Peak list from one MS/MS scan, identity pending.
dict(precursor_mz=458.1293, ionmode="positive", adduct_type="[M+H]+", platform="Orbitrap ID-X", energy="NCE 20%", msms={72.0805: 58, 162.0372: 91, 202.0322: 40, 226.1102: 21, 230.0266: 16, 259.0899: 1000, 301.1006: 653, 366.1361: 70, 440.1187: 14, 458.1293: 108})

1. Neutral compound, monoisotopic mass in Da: 457.1227
2. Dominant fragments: 301.1006 C16H17N2O2S+, 259.0899 C14H15N2OS+, 162.0372 C9H8NS+
3. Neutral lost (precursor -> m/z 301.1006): C7H8ClNO
4. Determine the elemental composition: C23H24ClN3O3S
5. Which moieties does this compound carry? amide; methoxy; thioether; benzene ring; indole; pyrrolidine; aryl chloride
6. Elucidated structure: COc1ccc(Cl)cc1NC(=O)CSc1cn(CC(=O)N2CCCC2)c2ccccc12
